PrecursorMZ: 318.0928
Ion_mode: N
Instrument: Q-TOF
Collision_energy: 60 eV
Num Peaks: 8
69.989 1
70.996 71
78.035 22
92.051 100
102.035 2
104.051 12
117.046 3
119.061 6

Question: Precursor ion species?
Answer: [M-H]-
Question: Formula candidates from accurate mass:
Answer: C7H19ClFN7O2S (+2.3 ppm), C15H17N3O3S (+3.2 ppm), C7H13F4N7O3 (-4.8 ppm); 60 CHNOPSFCl formulas within 10 ppm
Question: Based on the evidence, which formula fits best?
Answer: C15H17N3O3S
Question: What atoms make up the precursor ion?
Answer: C15H16N3O3S-
Question: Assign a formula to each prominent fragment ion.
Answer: 119.061 C7H7N2-; 104.051 C7H6N-; 92.051 C6H6N-; 78.035 C5H4N-
Question: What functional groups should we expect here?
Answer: carboxylic acid, amide, pyridine, thiazole
Question: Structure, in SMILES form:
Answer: CCc1nc(C)c(C(=O)NC(Cc2ccncc2)C(=O)O)s1
